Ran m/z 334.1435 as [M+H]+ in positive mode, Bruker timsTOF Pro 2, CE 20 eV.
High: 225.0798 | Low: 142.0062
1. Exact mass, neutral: 333.1356
2. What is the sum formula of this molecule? C16H20ClN5O
3. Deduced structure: Cn1cc(Cl)cc1C(=O)N1CCCC1Cn1cc(C2CC2)nn1
4. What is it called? 1-{[(2S)-1-(4-chloro-1-methyl-1H-pyrrole-2-carbonyl)pyrrolidin-2-yl]methyl}-4-cyclopropyl-1H-1,2,3-triazole
